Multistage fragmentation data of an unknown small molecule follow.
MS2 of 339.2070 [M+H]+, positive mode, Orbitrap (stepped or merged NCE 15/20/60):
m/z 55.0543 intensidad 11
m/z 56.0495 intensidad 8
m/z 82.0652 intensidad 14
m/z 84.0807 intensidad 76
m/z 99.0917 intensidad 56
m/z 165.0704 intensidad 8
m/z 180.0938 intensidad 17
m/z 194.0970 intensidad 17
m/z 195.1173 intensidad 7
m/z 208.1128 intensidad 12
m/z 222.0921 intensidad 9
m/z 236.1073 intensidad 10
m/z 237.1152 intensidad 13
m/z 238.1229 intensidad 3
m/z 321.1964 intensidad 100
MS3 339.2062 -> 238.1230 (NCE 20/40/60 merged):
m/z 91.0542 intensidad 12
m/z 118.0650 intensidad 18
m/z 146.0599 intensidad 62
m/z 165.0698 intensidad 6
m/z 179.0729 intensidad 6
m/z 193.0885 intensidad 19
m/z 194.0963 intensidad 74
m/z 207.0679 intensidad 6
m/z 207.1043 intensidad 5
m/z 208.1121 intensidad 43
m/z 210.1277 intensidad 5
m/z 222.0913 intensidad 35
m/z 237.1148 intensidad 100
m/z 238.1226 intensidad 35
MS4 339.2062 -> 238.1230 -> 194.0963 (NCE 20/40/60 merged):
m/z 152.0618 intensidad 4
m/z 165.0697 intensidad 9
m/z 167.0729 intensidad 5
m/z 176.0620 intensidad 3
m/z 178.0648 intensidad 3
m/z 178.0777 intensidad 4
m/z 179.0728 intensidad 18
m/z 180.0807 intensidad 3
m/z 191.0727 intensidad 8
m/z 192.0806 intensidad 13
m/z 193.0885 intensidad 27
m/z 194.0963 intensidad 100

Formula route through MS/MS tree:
C21H27N2O2+ -(C5H11NO)-> C16H16NO+ -(C2H4O)-> C14H12N+
Question: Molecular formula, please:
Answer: C21H26N2O2
Question: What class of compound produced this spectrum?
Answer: Diphenylmethanes
Question: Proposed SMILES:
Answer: Cc1cccc(C(O)(C(=O)NN2CCCCC2)c2cccc(C)c2)c1
